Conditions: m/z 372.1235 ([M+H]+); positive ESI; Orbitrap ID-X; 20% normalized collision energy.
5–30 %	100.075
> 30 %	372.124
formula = C17H23Cl2N3O2
fragments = 100.075 C5H10NO+
diagnostic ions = 100.075 = methylene-morpholinium
groups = amide, tertiary amine, aniline nitrogen, benzene ring, morpholine, aryl chloride
smiles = c1cc(N2CCCN(C(=O)C3CN(C)CCO3)CC2)cc(Cl)c1Cl
